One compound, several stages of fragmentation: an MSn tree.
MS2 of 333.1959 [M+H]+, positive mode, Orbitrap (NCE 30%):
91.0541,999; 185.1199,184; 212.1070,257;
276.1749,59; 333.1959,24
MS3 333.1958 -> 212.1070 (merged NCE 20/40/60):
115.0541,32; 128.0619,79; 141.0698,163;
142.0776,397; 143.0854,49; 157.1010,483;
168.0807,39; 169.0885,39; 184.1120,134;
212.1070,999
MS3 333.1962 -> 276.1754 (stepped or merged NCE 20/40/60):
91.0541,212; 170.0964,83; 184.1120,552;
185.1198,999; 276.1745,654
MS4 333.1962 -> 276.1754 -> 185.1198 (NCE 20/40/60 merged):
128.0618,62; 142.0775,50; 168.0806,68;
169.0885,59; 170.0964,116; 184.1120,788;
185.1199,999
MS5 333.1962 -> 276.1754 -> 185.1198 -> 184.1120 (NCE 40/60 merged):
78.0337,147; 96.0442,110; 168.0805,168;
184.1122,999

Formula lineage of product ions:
C22H25N2O+ -(C8H11N)-> C14H14NO+
C22H25N2O+ -(C2H3NO)-> C20H22N+ -(C7H7)-> C13H15N+ -(H)-> C13H14N+
1. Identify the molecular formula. C22H24N2O
2. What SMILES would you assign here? Cc1ccc(-c2cc(C(=O)N(C)Cc3ccccc3)c(C)[nH]2)cc1C
